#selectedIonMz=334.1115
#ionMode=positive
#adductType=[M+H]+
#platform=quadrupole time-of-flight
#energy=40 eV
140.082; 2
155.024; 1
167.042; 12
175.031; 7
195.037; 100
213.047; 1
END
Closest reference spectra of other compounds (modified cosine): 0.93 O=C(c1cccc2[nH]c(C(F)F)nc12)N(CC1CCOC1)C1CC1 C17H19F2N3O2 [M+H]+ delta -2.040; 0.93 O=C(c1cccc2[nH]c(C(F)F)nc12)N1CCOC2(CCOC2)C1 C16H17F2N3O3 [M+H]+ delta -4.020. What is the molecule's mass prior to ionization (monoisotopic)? 333.1037. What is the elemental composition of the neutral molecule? C15H13F2N5O2. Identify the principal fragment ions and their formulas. 167.042 C8H5F2N2+. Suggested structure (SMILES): O=C1CCC(c2noc(-c3cccc4[nH]c(C(F)F)nc34)n2)CN1.
